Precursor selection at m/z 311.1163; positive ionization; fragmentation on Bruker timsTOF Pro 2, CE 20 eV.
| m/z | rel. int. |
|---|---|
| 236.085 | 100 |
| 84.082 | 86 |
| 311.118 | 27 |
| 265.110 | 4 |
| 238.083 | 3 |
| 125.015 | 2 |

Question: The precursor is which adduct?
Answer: [M+H]+
Question: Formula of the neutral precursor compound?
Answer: C15H19ClN2O3
Question: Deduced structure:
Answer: Clc1cccc(CC(=O)N2CCC(C)(NCC(=O)O)C2)c1
